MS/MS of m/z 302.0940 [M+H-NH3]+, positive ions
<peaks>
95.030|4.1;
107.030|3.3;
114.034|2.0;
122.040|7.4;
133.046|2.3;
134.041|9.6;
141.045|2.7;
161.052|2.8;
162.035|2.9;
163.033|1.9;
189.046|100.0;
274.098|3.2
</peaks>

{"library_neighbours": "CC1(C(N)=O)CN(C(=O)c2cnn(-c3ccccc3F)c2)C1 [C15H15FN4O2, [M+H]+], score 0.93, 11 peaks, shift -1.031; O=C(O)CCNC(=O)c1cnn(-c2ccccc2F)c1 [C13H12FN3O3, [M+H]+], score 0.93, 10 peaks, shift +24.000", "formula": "C15H15FN4O3", "fragments": "274.098 C14H13FN3O2+, 189.046 C10H6FN2O+, 95.030 C6H4F+", "rdbe": "10", "smiles": "NC(=O)C1CC(O)CN1C(=O)c1cnn(-c2ccccc2F)c1", "name": "(2S,4R)-1-[1-(2-fluorophenyl)-1H-pyrazole-4-carbonyl]-4-hydroxypyrrolidine-2-carboxamide", "instrument": "Bruker timsTOF Pro 2", "collision_energy": "20/40/60 eV combined", "ccs": "166.5"}
